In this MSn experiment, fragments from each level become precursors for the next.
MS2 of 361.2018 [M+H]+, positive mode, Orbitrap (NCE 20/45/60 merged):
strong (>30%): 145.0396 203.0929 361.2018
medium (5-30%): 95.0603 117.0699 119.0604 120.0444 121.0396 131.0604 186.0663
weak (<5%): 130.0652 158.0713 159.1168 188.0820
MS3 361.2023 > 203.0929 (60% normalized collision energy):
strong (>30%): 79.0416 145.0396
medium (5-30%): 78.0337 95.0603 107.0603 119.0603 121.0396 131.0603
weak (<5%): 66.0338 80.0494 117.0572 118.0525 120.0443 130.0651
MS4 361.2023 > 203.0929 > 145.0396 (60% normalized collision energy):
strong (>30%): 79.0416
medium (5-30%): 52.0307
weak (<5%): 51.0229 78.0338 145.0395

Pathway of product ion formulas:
C22H25N4O+ -(C12H14)-> C10H11N4O+ -(C2H6N2)-> C8H5N2O+
- Suggest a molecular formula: C22H24N4O
- Connectivity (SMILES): Cc1c(C(=O)NC(C)c2ccc3c(c2)CCCC3)cnn1-c1ccncc1
